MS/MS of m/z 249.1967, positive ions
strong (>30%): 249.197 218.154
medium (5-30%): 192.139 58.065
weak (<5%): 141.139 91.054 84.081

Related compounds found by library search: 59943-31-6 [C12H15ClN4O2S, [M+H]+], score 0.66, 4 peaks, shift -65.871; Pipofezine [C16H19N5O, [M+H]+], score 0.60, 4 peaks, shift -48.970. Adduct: [M+H]+. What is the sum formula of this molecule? C15H24N2O. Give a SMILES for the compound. CNCCN1CCC(OCc2ccccc2)CC1. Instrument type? Orbitrap ID-X. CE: 20% (normalized).
